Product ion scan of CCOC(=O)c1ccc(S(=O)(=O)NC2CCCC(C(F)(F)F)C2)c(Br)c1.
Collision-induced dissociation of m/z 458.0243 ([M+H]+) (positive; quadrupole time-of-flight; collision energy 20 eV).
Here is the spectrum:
MZ:309.9582 | int:100
MZ:307.9615 | int:62
MZ:292.9335 | int:24
MZ:307.9528 | int:15
MZ:310.9656 | int:13
MZ:292.9296 | int:13
MZ:307.9562 | int:12
MZ:290.9307 | int:9
MZ:292.9380 | int:5
MZ:198.9421 | int:4
MZ:226.9690 | int:4
MZ:359.0723 | int:2
